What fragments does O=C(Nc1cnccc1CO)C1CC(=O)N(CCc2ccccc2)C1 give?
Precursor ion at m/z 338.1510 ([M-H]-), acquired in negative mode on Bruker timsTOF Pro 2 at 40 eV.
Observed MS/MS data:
strong (>30%): 128.0353 232.0984
medium (5-30%): 91.0563 [C7H7-] 93.0462 [C5H5N2-] 98.0252 [C4H4NO2-] 121.0410 [C6H5N2O-] 188.1093 [C12H14NO-] 202.0878 [C12H12NO2-]
weak (<5%): 147.0555 [C8H7N2O-] 202.0949
CCS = 185.3
